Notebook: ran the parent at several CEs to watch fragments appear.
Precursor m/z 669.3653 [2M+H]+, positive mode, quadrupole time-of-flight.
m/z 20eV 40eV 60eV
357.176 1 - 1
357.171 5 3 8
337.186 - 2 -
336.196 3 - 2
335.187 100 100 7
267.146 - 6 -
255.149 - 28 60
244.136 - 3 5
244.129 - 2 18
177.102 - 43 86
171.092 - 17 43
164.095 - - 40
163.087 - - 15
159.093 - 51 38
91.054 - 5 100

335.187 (C20H23N4O+) dominates at low energy and 91.054 (C7H7+) at high energy.
{"fragments": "335.187 C20H23N4O+; 177.102 C10H13N2O+; 171.092 C11H11N2+; 163.087 C9H11N2O+; 159.093 C10H11N2+; 91.054 C7H7+", "formula": "C20H22N4O", "smiles": "CC(=O)Nc1cc(NCc2cnn(Cc3ccccc3)c2)ccc1C"}
